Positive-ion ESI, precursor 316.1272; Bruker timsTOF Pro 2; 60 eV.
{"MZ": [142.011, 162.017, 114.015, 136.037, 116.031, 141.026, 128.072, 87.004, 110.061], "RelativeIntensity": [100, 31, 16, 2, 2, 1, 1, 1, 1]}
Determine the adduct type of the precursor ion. [M+H]+. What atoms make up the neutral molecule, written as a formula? C14H16F3N3O2. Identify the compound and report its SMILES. c1c(C(=O)N2CC(NC(=O)C3CCC3)C2)c[nH]c1C(F)(F)F.
